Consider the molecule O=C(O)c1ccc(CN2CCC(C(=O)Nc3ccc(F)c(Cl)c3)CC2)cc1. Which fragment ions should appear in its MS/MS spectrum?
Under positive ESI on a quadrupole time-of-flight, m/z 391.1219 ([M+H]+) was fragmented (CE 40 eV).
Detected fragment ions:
m/z (Th) = 82.066 107.050 135.045 216.103 218.118 228.103 229.110 246.113
int = 0.02 0.20 1.00 0.02 0.16 0.02 0.03 0.38
label = [C5H8N+] - - - - - - [C14H16NO3+]
CCS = 197.3
